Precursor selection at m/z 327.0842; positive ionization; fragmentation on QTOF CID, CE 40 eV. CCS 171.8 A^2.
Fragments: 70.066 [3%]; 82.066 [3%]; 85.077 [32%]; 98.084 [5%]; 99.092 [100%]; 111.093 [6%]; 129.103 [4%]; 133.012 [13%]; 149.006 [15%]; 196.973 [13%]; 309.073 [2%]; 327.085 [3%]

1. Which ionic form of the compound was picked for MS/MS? [M+H]+
2. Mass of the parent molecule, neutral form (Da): 326.0759
3. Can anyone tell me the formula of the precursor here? C14H19N2O3S2+
4. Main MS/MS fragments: 196.973 C8H5O2S2+, 133.012 C8H5S+, 111.093 C6H11N2+, 99.092 C5H11N2+, 85.077 C4H9N2+
5. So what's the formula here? C14H18N2O3S2
6. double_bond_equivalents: 7
7. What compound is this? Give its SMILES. CN1CCN(S(=O)(=O)c2csc3ccccc23)C(CO)C1
